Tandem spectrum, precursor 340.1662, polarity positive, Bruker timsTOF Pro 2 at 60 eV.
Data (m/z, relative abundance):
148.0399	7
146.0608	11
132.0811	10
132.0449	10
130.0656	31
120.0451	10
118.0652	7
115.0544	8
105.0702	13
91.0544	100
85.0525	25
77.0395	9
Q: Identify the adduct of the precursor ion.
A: [M+H]+
Q: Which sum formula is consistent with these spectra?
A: C19H21N3O3
Q: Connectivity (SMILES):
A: NC(=O)c1ccccc1NC(=O)CN1CCOCC1c1ccccc1
